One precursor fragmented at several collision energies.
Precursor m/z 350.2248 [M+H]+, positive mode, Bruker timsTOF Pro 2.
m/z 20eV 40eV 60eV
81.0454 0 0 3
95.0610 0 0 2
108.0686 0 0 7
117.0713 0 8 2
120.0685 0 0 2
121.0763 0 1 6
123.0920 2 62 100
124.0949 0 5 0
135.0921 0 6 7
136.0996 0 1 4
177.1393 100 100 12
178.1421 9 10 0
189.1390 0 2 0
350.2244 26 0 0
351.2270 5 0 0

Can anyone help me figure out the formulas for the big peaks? 123.0920 C7H11N2+. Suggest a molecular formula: C19H28FN3O2. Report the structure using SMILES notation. CC1(C)CN(C(=O)C2(CF)CCOCC2)C1c1nccn1CC1CC1. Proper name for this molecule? 1-(cyclopropylmethyl)-2-{1-[4-(fluoromethyl)oxane-4-carbonyl]-3,3-dimethylazetidin-2-yl}-1H-imidazole.
